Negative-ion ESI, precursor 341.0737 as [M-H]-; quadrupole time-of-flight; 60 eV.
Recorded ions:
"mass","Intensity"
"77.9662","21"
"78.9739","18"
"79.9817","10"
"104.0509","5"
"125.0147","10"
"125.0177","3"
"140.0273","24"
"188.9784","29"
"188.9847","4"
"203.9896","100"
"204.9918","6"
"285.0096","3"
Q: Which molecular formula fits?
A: C15H19ClN2O3S
Q: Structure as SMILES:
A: Cc1c(Cl)cccc1S(=O)(=O)NC1CCC(=O)NC12CCC2
